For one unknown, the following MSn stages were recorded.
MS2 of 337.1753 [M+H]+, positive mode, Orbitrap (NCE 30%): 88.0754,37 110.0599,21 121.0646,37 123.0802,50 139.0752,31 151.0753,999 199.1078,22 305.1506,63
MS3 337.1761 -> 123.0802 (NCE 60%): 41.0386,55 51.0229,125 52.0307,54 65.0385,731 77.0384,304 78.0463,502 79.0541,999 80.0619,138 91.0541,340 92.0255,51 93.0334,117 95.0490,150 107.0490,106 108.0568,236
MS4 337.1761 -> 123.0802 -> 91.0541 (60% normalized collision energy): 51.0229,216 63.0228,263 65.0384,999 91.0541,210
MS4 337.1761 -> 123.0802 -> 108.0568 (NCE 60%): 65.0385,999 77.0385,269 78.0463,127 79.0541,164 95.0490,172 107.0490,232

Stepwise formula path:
C17H25N2O5+ -(C9H14N2O4)-> C8H11O+ -(CH4O)-> C7H7+
C17H25N2O5+ -(C9H14N2O4)-> C8H11O+ -(CH3)-> C7H8O+
Identify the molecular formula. C17H24N2O5
Give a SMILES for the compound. COCCN1CC(C(=O)NCc2cc(OC)ccc2OC)CC1=O
Name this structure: N-(2,5-DIMETHOXYBENZYL)-1-(2-METHOXYETHYL)-5-OXO-3-PYRROLIDINECARBOXAMIDE
